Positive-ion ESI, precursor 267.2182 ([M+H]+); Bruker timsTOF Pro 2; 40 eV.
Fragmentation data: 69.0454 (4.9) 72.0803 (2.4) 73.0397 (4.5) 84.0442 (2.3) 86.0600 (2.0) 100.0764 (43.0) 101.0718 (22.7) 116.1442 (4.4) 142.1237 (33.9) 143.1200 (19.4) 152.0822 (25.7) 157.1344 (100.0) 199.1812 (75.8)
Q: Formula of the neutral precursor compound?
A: C14H26N4O
Q: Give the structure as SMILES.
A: CC(C)CN(C(=O)NCCCn1ccnc1)C(C)C
Q: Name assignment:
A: 1-[3-(1H-imidazol-1-yl)propyl]-3-(2-methylpropyl)-3-(propan-2-yl)urea
